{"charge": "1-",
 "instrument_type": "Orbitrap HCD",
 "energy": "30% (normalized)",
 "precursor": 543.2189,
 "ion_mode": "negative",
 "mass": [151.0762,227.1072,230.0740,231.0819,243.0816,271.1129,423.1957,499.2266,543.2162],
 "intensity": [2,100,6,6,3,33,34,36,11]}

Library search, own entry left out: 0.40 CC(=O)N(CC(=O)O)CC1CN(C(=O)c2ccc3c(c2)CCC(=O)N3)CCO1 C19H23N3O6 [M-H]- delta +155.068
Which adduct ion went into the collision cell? [M-H]-
Exact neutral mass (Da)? 544.2261
Formula: C33H33FO6
Write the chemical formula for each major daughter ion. 499.2266 C32H32FO4-; 231.0819 C17H11O-; 230.0740 C17H10O-; 227.1072 C15H15O2-
What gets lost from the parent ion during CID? CO2 (carbon dioxide) to 499.2266
Ontology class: Benzenoids > Benzene and substituted derivatives > Diphenylethers
Best-matching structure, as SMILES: CCCc1c(OCCCOc2cc(O)c(-c3ccc(F)cc3)cc2CC)cccc1Oc1ccccc1C(=O)O
Which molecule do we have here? Etalocib
